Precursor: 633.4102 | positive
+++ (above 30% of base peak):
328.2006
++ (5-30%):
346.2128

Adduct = [2M+Na]+
Neutral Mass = 305.2103
Formula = C17H27N3O2
Instrument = Bruker timsTOF Pro 2
Collision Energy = 20 eV
Ccs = 264.7
